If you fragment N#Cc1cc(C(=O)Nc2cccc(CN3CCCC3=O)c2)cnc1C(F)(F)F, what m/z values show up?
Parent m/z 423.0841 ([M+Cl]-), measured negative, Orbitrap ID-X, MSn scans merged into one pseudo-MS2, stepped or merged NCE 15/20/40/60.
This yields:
mzs = { 50.003, 68.996, 76.019, 144.007, 171.018, 387.108 };
intensities = { 61, 41, 151, 40, 1000, 608 };
assignment = ["C3N-", "CF3-", "", "C6HF3N-", "C7H2F3N2-", "C19H14F3N4O2-"]
